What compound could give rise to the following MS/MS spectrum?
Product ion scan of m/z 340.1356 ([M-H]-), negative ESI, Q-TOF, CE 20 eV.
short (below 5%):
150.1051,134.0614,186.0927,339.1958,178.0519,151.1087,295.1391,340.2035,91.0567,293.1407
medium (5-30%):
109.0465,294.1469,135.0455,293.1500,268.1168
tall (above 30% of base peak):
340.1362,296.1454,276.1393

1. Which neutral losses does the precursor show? CO2 (carbon dioxide) to 296.1454
2. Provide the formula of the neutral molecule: C20H20FNO3
3. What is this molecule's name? 2-[3-({1-[(3-fluorophenyl)methyl]cyclobutyl}carbamoyl)phenyl]acetic acid
4. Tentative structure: O=C(O)Cc1cccc(C(=O)NC2(Cc3cccc(F)c3)CCC2)c1
